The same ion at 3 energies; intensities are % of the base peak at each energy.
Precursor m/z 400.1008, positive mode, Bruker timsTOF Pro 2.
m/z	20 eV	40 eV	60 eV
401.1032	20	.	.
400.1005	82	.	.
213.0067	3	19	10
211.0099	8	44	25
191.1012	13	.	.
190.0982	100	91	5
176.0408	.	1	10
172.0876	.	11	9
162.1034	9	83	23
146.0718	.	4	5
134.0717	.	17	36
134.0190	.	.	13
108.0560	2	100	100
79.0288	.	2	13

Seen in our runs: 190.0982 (C10H12N3O+) tops the low-energy scan, 108.0560 (C5H6N3+) tops the high-energy scan.
Question: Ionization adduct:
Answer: [M+H]+
Question: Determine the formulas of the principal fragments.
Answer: 211.0099 C9H8ClN2S+; 190.0982 C10H12N3O+; 176.0408 C9H8N2S+; 172.0876 C10H10N3+; 162.1034 C9H12N3+; 134.0717 C7H8N3+; 108.0560 C5H6N3+; 79.0288 C4H3N2+
Question: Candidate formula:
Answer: C19H18ClN5OS
Question: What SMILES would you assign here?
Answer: n1c(-c2ccccc2Cl)csc1NC(=O)C1CCN(c2cnccn2)CC1
Question: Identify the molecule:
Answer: N-[4-(2-chlorophenyl)-1,3-thiazol-2-yl]-1-(pyrazin-2-yl)piperidine-4-carboxamide
